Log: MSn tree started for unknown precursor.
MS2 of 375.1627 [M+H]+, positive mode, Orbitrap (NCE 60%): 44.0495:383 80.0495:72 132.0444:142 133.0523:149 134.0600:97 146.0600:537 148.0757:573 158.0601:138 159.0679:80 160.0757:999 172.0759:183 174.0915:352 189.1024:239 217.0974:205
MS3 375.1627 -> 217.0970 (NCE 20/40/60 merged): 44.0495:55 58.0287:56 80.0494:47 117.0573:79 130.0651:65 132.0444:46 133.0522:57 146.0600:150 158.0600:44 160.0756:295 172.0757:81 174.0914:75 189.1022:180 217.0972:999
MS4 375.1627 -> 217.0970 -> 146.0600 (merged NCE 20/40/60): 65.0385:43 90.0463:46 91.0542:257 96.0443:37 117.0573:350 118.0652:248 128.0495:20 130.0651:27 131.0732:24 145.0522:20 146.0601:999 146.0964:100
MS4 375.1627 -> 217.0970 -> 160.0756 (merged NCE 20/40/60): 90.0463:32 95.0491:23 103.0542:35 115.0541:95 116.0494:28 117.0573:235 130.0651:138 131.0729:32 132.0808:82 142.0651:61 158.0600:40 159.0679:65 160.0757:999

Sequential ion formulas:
C19H21F2N4O2+ -(C7H8F2N2)-> C12H13N2O2+ -(C3H5NO)-> C9H8NO+
C19H21F2N4O2+ -(C7H8F2N2)-> C12H13N2O2+ -(C2H3NO)-> C10H10NO+
{"formula": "C19H20F2N4O2", "smiles": "CC(NC(=O)N1CC2CC(C1)c1cccc(=O)n1C2)c1c(F)cncc1F"}
